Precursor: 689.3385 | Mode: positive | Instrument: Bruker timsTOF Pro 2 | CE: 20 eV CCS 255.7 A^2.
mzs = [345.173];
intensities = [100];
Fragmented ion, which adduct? [2M+H]+
Assigned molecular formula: C18H21FN4O2
Any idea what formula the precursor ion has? C36H43F2N8O4+
Which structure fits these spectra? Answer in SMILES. CC(NC(=O)N1CC2C(C1)C2(C)C)c1nc(-c2cccc(F)c2)no1
